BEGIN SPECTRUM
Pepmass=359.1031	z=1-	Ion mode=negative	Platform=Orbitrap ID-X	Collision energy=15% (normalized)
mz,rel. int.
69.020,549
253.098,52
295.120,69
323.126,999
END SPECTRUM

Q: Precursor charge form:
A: [M+Cl]-
Q: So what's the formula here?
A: C16H16N6O2
Q: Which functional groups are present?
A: amide, methoxy, benzene ring, pyridine
Q: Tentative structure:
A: COc1ncccc1NC(=O)C(Cc1ccccc1)n1cnnn1
